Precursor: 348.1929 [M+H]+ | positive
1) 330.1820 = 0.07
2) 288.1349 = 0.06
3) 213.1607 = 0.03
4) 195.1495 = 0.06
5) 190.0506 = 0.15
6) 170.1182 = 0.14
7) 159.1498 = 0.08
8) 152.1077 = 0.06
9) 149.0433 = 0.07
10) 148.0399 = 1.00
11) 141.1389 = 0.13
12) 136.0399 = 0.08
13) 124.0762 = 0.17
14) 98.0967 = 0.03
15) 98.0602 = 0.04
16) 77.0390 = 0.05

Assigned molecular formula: C18H25N3O4
Looking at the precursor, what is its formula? C18H26N3O4+
Main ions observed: 190.0506 C10H8NO3+, 148.0399 C8H6NO2+, 124.0762 C7H10NO+
Peaks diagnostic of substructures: 77.0390 = phenyl
Structure, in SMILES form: CCC(O)CN1CCN(C(=O)CCn2c(=O)oc3ccccc32)CC1
Identified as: 3-{3-[4-(2-hydroxybutyl)piperazin-1-yl]-3-oxopropyl}-2,3-dihydro-1,3-benzoxazol-2-one
Which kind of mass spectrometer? Bruker timsTOF Pro 2
Energy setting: 40 eV
Collision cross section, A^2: 179.7
